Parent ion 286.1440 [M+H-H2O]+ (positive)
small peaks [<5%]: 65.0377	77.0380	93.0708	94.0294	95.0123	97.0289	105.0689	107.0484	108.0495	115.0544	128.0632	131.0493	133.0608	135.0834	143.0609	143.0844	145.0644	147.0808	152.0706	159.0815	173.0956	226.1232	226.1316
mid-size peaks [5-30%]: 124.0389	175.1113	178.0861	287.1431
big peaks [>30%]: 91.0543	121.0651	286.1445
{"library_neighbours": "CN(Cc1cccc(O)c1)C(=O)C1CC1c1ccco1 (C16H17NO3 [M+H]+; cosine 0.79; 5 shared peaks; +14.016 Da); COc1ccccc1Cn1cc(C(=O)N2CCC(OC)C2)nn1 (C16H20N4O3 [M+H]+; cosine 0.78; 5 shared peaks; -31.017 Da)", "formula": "C17H21NO4", "fragments": "178.0861 C10H12NO2+, 175.1113 C12H15O+, 145.0644 C10H9O+, 124.0389 C6H6NO2+, 121.0651 C8H9O+, 105.0689 C8H9+, 91.0543 C7H7+, 65.0377 C5H5+", "smiles": "COc1ccccc1CC1CCCN1C(=O)C1CC1C(=O)O", "instrument": "Bruker timsTOF Pro 2", "collision_energy": "20/40/60 eV combined", "ccs": "159.8"}
